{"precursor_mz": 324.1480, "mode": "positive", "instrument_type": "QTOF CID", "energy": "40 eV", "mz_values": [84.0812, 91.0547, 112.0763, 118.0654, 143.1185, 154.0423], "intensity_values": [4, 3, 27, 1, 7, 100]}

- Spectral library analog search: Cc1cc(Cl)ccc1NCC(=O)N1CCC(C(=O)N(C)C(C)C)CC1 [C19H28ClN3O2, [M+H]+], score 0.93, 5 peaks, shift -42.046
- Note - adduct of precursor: [M+H]+
- Formula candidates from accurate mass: C16H22ClN3O2 (+2.1 ppm), C9H16F3N9O (-7.0 ppm), C12H26N3O3PS (-7.8 ppm); 36 CHNOPSFCl formulas within 10 ppm
- Predicted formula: C16H22ClN3O2
- Hallmark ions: 84.0812 = tetrahydropyridinium (piperidine type)
- Does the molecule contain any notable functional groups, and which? amide; aniline nitrogen; benzene ring; piperidine; aryl chloride
- Annotated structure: CNC(=O)C1CCN(C(=O)CNc2c(C)cccc2Cl)CC1
